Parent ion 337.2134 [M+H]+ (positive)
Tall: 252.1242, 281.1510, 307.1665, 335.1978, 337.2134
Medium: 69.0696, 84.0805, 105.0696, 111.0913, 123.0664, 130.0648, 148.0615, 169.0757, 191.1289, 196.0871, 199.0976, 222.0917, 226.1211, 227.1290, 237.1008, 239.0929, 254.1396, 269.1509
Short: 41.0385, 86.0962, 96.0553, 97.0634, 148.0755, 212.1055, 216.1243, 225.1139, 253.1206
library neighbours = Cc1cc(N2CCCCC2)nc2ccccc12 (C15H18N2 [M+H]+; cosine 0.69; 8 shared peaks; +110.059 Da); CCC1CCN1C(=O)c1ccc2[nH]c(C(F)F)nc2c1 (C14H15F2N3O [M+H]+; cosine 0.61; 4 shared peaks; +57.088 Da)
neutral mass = 336.2062
candidate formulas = C15H29FN2O5 (+0.2 ppm), C19H24N6 (-0.4 ppm), C11H28N8O2S (+1.6 ppm), C18H28N2O4 (+3.6 ppm); 13 CHNOPSFCl formulas within 5 ppm
formula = C19H24N6
neutral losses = C5H11N (piperidine) to 252.1242
smiles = n1c(N2CCCCC2)nc2c(cnn2C)c1Nc1ccc(C)cc1C
instrument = Orbitrap ID-X
collision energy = NCE 60%
